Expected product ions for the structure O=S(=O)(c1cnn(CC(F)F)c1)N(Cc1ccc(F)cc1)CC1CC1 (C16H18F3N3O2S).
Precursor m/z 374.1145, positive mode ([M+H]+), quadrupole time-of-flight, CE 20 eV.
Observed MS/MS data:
109.0451:100 178.1045:2 195.0038:8 224.0298:13 241.0954:6 320.0674:3 374.1153:87
Collision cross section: 177.9
